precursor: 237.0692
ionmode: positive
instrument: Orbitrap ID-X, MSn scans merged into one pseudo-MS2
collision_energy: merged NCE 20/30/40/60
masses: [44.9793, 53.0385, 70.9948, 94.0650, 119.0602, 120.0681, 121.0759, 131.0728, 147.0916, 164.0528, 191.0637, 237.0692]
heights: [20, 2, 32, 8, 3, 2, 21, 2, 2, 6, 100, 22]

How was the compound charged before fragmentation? [M+H]+
Formula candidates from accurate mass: C11H12N2O2S (-0.1 ppm), C9H6F2N6 (-1.2 ppm), C6H13ClN6S (+3.5 ppm); 10 CHNOPSFCl formulas within 5 ppm
Top-ranked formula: C11H12N2O2S
Determine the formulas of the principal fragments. 191.0637 C10H11N2S+, 94.0650 C6H8N+
Connectivity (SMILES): n1c(CC(=O)O)csc1-n1c(C)ccc1C
